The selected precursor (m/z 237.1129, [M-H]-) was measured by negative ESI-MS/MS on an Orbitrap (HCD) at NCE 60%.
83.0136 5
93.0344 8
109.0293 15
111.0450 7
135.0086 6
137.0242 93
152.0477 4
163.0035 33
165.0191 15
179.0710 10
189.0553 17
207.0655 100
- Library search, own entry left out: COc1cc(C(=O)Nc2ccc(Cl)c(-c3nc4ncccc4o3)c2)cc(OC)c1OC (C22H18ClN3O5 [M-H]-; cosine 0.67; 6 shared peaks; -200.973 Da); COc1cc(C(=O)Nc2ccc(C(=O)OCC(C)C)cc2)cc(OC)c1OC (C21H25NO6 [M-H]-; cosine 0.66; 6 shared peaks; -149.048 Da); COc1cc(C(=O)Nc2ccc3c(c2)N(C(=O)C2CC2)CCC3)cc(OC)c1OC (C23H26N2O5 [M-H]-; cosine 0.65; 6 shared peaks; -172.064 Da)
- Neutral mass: 238.1205
- Candidate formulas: C11H20F2OS (-0.5 ppm), C13H18O4 (-1.4 ppm), C8H19ClN4O2 (+2.2 ppm), C6H18N6O2S (-4.3 ppm); 6 CHNOPSFCl formulas within 5 ppm
- Formula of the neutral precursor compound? C13H18O4
- Peak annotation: 207.0655 C11H11O4-; 189.0553 C11H9O3-; 165.0191 C8H5O4-; 137.0242 C7H5O3-; 109.0293 C6H5O2-
- What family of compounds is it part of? Carbonyl compounds
- Biosynthetic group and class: Polyketides / Phloroglucinols
- Structure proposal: C(CC)C(=O)c1c(OC)cc(O)c(CC)c1O
- Molecule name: Deoxyphomalone
- Natural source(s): Leptosphaeria etheridgei
